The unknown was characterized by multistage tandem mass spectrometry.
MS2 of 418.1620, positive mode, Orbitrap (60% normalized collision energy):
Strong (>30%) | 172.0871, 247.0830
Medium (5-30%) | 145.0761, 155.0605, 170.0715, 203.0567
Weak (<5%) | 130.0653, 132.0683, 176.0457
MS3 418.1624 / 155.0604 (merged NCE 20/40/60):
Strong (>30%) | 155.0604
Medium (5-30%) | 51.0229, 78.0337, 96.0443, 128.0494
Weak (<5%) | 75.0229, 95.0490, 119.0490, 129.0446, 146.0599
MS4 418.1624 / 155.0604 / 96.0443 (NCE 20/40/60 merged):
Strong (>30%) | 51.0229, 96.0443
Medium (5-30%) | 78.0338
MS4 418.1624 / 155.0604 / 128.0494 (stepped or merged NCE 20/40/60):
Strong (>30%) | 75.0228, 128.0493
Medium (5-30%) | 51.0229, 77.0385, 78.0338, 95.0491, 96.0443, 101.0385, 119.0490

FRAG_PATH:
C21H20N7O3+, minus C11H13N5O3 gives C10H7N2+, minus CHN gives C9H6N+
Q: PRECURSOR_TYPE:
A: [M+H]+
Q: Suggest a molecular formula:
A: C21H19N7O3
Q: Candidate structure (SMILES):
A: Nc1ccc(-c2cccc(C(=O)Nc3cnc4nc(N5CCOCC5)oc4c3)n2)cn1
